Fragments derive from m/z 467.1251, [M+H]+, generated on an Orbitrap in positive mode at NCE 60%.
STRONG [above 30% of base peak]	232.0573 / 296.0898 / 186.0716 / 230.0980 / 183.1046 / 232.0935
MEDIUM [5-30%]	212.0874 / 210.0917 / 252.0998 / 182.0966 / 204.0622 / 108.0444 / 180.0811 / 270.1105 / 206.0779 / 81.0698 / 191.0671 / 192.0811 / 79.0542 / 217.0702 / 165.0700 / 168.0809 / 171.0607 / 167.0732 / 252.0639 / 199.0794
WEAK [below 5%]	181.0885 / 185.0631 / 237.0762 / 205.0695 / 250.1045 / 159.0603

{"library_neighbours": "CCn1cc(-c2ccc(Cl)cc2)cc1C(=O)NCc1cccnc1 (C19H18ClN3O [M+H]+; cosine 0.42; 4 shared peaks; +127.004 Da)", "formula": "C22H21F3N2O4S", "fragments": "252.0998 C14H13F3N+, 232.0935 C14H12F2N+, 232.0573 C13H8F2NO+, 230.0980 C14H13FNO+, 210.0917 C14H12NO+", "class": "Benzene and substituted derivatives / Anilides", "smiles": "Cc1c(C(=O)Nc2ccc(S(C)(=O)=O)cc2)cn(CCO)c1-c1ccccc1C(F)(F)F", "name": "Esaxerenone"}
